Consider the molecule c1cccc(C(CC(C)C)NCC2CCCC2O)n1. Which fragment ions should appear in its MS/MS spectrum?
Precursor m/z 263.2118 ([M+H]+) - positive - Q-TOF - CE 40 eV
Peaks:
    {78.0341, 3%} [C5H4N+]
    {80.0495, 7%} [C5H6N+]
    {81.0701, 7%} [C6H9+]
    {92.0496, 13%} [C6H6N+]
    {93.0575, 60%} [C6H7N+]
    {106.0655, 54%} [C7H8N+]
    {118.0652, 8%} [C8H8N+]
    {119.0728, 5%} [C8H9N+]
    {120.0803, 3%} [C8H10N+]
    {132.0813, 11%} [C9H10N+]
    {133.0886, 17%} [C9H11N+]
    {148.1124, 100%} [C10H14N+]
    {166.1589, 2%} [C11H20N+]
    {184.1697, 2%} [C11H22NO+]
CCS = 165.9
